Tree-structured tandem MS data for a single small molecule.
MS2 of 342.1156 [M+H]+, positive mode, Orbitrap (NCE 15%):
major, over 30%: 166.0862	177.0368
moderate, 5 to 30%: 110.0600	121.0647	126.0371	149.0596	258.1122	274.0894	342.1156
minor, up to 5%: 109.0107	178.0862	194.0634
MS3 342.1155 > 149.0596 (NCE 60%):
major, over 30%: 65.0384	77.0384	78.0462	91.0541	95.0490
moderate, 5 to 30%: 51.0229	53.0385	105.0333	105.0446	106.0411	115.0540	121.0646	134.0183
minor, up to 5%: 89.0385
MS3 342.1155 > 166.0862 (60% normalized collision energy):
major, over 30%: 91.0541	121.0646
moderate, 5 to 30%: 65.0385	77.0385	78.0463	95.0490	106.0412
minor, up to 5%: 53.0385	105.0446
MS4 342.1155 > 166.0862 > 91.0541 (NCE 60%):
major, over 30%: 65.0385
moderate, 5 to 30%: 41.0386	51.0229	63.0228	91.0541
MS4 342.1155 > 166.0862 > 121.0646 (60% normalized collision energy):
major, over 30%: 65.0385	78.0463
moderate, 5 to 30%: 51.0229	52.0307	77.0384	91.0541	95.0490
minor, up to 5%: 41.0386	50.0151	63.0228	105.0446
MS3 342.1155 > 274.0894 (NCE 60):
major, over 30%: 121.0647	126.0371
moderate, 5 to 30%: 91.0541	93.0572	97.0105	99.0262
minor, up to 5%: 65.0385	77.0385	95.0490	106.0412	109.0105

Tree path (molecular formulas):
C19H20NO3S+ -(C10H11NOS)-> C9H9O2+
C19H20NO3S+ -(C10H8OS)-> C9H12NO2+ -(C2H5NO2)-> C7H7+
C19H20NO3S+ -(C10H8OS)-> C9H12NO2+ -(CH3NO)-> C8H9O+
C19H20NO3S+ -(C4H4O)-> C15H16NO2S+
Question: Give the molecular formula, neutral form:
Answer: C19H19NO3S
Question: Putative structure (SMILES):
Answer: COc1cccc(CC(=O)NCC(c2ccco2)c2cccs2)c1
